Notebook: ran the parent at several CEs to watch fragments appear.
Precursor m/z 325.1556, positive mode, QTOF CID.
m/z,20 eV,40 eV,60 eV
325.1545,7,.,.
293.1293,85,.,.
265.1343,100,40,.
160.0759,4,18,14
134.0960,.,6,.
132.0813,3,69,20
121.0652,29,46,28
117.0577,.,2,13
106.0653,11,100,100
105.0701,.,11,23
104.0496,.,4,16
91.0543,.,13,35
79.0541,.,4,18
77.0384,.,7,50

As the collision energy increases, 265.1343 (C17H17N2O+) gives way to 106.0653 (C7H8N+) as the dominant ion.
1. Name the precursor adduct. [M+H]+
2. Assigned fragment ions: 293.1293 C18H17N2O2+; 265.1343 C17H17N2O+; 160.0759 C10H10NO+; 132.0813 C9H10N+; 121.0652 C8H9O+; 117.0577 C8H7N+; 106.0653 C7H8N+; 105.0701 C8H9+
3. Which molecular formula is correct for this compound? C19H20N2O3
4. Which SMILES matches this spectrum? COC(C(=O)NC1CCN(c2ccccc2)C1=O)c1ccccc1
